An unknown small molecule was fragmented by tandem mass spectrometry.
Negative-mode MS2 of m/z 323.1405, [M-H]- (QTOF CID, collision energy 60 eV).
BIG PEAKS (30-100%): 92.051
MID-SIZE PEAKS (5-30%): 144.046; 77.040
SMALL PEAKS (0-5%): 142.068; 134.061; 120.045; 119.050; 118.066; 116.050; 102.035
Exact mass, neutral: 324.1474
What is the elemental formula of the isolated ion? C19H19N2O3-
Proposed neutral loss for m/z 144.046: C10H13NO2
Elemental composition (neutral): C19H20N2O3
Rings/DBs: 11
Groups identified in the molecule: carboxylic acid, amide, aniline nitrogen, benzene ring, piperidine
Which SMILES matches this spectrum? O=C(O)c1cccc(C(=O)N2CCCC(Nc3ccccc3)C2)c1
Annotated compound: 3-[3-(phenylamino)piperidine-1-carbonyl]benzoic acid
